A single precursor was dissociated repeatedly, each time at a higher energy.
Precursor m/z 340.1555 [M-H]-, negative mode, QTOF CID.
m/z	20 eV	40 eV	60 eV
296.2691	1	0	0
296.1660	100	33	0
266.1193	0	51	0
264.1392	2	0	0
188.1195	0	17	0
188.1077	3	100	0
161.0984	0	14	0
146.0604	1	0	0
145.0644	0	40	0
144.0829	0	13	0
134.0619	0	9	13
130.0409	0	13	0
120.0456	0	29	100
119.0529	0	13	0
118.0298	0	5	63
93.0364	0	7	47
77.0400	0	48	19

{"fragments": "296.1660 C19H22NO2-; 266.1193 C17H16NO2-; 188.1077 C12H14NO-; 145.0644 C10H9O-; 144.0829 C10H10N-; 134.0619 C8H8NO-; 130.0409 C9H6O-; 93.0364 C6H5O-", "formula": "C20H23NO4", "smiles": "COc1ccccc1C(C)NC(=O)CC(C)(C(=O)O)c1ccccc1"}
